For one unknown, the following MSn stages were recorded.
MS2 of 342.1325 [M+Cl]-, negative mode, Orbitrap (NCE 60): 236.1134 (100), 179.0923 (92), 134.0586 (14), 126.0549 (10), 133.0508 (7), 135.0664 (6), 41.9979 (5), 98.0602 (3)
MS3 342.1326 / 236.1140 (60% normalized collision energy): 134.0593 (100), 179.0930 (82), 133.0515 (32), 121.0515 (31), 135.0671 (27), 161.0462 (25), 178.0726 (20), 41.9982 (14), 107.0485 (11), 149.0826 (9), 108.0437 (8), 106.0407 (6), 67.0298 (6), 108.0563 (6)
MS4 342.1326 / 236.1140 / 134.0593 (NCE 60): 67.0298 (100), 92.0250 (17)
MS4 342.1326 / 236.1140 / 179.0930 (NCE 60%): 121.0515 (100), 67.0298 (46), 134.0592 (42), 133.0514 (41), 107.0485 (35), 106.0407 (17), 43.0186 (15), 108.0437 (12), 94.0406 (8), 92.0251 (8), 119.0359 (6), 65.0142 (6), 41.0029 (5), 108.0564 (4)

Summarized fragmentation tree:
C14H21ClN5O3-, minus C4H7ClO gives C10H14N5O2-, minus C4H8NO2 gives C6H6N4-
C14H21ClN5O3-, minus C4H7ClO gives C10H14N5O2-, minus C2H3NO gives C8H11N4O-
{"formula": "C14H21N5O3", "smiles": "O=C(CCC)NCC(=O)Nc1cnc(N2CCOCC2)nc1"}
